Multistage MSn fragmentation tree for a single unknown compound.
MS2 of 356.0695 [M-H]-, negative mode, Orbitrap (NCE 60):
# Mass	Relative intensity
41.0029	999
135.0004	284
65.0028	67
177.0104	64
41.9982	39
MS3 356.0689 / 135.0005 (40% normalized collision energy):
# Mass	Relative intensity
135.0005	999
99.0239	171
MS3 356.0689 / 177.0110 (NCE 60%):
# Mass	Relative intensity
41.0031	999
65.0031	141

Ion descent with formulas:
C19H15ClNO4-, minus C9H9NO3 gives C10H6ClO-
formula: C19H16ClNO4
class: Anilides
smiles: COc1cc(NC(=O)c2ccc(-c3ccc(Cl)cc3)o2)cc(OC)c1
